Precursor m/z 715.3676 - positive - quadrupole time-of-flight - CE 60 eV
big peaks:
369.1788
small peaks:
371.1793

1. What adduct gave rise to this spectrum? [2M+Na]+
2. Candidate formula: C19H26N2O4
3. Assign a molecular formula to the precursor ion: C38H52N4NaO8+
4. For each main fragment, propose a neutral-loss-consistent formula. 369.1788 C19H26N2NaO4+
